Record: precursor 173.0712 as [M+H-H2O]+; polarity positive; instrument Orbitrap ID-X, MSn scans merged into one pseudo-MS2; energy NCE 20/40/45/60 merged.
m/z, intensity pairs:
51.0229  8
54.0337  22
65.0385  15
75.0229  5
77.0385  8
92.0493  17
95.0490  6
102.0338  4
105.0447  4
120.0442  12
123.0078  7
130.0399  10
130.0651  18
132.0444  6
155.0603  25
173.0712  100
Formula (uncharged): C10H10N2O2. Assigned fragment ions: 155.0603 C10H7N2+, 77.0385 C6H5+. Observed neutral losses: H2O (water) to 155.0603. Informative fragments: 77.0385 = phenyl. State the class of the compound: Organoheterocyclic compounds > Diazanaphthalenes > Benzodiazines. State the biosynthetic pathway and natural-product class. Alkaloids / Anthranilic acid alkaloids. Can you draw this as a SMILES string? CC(O)c1nc(=O)c2ccccc2[nH]1. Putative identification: Chrysogine.
